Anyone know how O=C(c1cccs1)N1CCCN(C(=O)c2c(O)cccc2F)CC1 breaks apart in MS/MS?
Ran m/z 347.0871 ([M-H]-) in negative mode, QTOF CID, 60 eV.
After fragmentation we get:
abundant (above 30% of base peak) | 82.996 [C4H3S-]	111.026 [C6H4FO-]
less abundant (5-30%) | 91.019 [C6H3O-]
low abundance (below 5%) | 110.018 [C6H3FO-]	160.040 [C9H6NO2-]
